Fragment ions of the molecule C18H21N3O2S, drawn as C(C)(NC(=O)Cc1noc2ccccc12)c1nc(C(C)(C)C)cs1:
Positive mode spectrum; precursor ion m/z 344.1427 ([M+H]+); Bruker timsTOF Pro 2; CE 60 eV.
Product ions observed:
strong (>30%): 152.0538 [C8H10NS+] 153.0613 [C8H11NS+] 168.0851 [C9H14NS+]
medium (5-30%): 112.0226 [C5H6NS+] 138.0381 [C7H8NS+]
weak (<5%): 125.0302 [C6H7NS+]
Collision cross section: 182.2
